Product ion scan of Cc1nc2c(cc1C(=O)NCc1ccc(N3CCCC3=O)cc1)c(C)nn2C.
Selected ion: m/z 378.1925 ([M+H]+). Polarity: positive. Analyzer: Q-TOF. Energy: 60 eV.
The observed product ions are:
69.0340 102 C4H5O+
91.0546 93 C7H7+
106.0654 999 C7H8N+
116.0626 32 C9H8+
118.0656 126 C8H8N+
119.0731 179 C8H9N+
129.0701 39 C10H9+
131.0860 279 C10H11+
133.0760 29 C8H9N2+
144.0811 93 C10H10N+
145.0883 50 C10H11N+
146.0969 140 C10H12N+
160.0872 173 C9H10N3+
162.0919 61 C10H12NO+
174.0915 988 C11H12NO+
188.0826 99 C10H10N3O+
